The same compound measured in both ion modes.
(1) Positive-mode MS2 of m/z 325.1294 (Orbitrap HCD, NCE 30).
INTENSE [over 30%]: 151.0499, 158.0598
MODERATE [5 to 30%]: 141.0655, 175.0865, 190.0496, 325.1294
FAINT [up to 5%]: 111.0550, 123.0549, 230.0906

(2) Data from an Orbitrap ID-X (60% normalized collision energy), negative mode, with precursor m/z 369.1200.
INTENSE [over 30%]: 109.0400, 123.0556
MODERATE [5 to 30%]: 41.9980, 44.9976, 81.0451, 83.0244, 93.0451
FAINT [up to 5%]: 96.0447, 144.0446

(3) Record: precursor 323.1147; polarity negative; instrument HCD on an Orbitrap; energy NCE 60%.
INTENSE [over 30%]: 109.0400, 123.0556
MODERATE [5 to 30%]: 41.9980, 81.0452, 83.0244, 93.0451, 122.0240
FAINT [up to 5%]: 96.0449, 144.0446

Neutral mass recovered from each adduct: 324.1221 from 325.1294 as [M+H]+; 324.1218 from 369.1200 as [M+HCOO]-; 324.1220 from 323.1147 as [M-H]-.
1. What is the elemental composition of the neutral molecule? C17H16N4O3
2. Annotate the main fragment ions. from the [M+H]+ precursor, 175.0865 C10H11N2O+, 158.0598 C10H8NO+, 151.0499 C7H7N2O2+, 111.0550 C5H7N2O+
3. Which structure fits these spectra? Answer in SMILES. Cc1cc(=O)n(CC(=O)NCc2ccc(-c3ccoc3)nc2)cn1
